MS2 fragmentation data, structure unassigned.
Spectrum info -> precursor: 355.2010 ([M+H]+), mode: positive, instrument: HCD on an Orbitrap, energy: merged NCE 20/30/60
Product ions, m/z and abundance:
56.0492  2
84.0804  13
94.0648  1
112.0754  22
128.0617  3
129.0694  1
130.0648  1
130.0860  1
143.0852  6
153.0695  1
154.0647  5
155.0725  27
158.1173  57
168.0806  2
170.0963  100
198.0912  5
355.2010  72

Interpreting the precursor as [M+H]+ gives M = 355.2010 - 1.0073, i.e. 354.1937 Da.
The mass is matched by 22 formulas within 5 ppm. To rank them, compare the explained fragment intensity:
C21H26N2O3 -1.7 ppm, 100%
C15H27N6O2P +1.2 ppm, 96%
C14H23FN8O2 +2.6 ppm, 94%
C12H28FN6O3P -2.1 ppm, 84%
C14H26N8OS -3.7 ppm, 71%
Preferred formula C21H26N2O3 -- -1.7 ppm, RDBE 10, strongest fragment support.
Identify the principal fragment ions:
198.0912 C13H12NO+, loss of C8H15NO2
170.0963 C12H12N+, loss of C9H15NO3
158.1173 C8H16NO2+, loss of C13H11NO
155.0725 C11H9N+, loss of C10H18NO3
154.0647 C11H8N+, loss of C10H19NO3
112.0754 C6H10NO+, loss of C15H17NO2
84.0804 C5H10N+, loss of C16H17NO3; tetrahydropyridinium (piperidine type)
Annotation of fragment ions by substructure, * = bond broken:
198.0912 *C(=O)Cc1cccn1-c1ccc(C)cc1
170.0963 *Cc1cccn1-c1ccc(C)cc1
158.1173 *N1CCC(C(=O)OCC)CC1
155.0725 *c1cccn1-c1ccc(C)cc1
It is ETHYL 1-{2-[1-(4-METHYLPHENYL)-1H-PYRROL-2-YL]ACETYL}PIPERIDINE-4-CARBOXYLATE, C21H26N2O3; SMILES string CCOC(=O)C1CCN(C(=O)Cc2cccn2-c2ccc(C)cc2)CC1.
